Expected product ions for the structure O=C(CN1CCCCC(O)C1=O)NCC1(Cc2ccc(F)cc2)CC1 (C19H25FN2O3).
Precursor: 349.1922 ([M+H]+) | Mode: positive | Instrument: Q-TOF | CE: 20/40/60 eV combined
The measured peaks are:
* 70.065 Th / 6.8
* 85.065 Th / 10.0
* 109.045 Th / 9.0
* 114.092 Th / 62.4
* 135.060 Th / 2.2
* 142.087 Th / 49.9
* 163.092 Th / 5.4
* 170.082 Th / 100.0
* 349.192 Th / 3.6
CCS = 179.7
